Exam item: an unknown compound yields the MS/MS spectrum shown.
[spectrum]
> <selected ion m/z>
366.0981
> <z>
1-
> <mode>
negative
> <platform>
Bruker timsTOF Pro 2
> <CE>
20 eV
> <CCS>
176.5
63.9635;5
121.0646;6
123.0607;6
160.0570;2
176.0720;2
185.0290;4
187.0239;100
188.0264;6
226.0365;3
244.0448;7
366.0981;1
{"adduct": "[M-H]-", "neutral_mass": "367.1054", "fragments": "244.0448 C10H11FNO3S-; 187.0239 C8H8FO2S-; 123.0607 C8H8F-", "formula": "C18H19F2NO3S", "rdbe": "9", "smiles": "C1C(O)CC(c2cccc(F)c2)N1S(=O)(=O)Cc1ccc(C)cc1F"}
